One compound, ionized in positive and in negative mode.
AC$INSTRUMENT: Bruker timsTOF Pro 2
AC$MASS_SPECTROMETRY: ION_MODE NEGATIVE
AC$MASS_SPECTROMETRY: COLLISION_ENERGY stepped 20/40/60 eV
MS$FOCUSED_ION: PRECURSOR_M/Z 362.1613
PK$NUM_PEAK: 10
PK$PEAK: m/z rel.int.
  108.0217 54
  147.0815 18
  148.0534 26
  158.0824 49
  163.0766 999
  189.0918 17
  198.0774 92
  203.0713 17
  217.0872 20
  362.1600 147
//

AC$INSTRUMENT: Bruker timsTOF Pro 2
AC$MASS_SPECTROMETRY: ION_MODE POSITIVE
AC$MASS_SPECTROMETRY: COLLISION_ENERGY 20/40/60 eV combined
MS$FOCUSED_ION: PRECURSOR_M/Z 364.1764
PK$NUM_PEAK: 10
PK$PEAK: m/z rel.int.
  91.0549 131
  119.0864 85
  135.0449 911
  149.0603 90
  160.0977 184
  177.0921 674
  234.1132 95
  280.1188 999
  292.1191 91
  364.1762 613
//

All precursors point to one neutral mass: 363.1686 from 362.1613 as [M-H]-, 363.1691 from 364.1764 as [M+H]+.
- Neutral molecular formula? C19H25NO6
- Give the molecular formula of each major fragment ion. from the [M-H]- precursor, 198.0774 C9H12NO4-, 163.0766 C10H11O2-, 158.0824 C7H12NO3-, 108.0217 C6H4O2-
- Resolved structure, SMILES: CC1(C)Cc2cccc(OCC(=O)N(CC(=O)O)C3CCOCC3)c2O1
- Name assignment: 2-{2-[(2,2-dimethyl-2,3-dihydro-1-benzofuran-7-yl)oxy]-N-(oxan-4-yl)acetamido}acetic acid
